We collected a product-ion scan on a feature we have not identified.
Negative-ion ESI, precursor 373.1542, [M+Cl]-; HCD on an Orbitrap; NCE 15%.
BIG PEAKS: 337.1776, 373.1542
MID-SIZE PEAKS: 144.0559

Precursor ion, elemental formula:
C18H22ClN6O-
Which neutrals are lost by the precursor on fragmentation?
ClH (hydrogen chloride) to 337.1776
MolecularFormula:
C18H22N6O
Degrees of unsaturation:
11
Functional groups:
amide; benzene ring; pyrazole
2D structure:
CC(C)c1cc(C(=O)NCCn2cc(-c3ccccc3)nn2)n(C)n1
